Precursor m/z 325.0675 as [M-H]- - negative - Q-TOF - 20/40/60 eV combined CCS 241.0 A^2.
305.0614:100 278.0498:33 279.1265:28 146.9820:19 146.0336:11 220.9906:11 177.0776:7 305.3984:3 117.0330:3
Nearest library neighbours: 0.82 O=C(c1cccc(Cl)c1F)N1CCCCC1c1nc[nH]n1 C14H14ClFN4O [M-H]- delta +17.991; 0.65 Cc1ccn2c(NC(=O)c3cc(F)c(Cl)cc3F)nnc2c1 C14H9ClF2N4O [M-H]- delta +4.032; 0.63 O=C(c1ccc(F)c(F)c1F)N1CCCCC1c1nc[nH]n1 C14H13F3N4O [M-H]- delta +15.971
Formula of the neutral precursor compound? C14H13ClF2N4O
Sum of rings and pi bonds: 9
Which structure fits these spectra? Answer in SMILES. O=C(c1ccc(F)c(Cl)c1F)N1CCCCC1c1nc[nH]n1
